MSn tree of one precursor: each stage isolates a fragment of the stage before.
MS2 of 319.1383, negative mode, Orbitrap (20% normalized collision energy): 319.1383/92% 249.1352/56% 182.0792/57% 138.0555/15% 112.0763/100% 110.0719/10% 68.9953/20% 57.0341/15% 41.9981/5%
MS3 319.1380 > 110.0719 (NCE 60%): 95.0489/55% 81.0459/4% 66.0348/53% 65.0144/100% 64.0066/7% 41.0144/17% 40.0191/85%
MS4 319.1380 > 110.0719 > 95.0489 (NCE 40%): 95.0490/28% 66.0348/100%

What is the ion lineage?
C13H18F3N4O2- -(C8H10F3NO2)-> C5H8N3- -(CH3)-> C4H5N3-
adduct	[M-H]-
formula	C13H19F3N4O2
smiles	Cc1cc(NC(=O)N2CCCC(O)(C(F)(F)F)CC2)n(C)n1
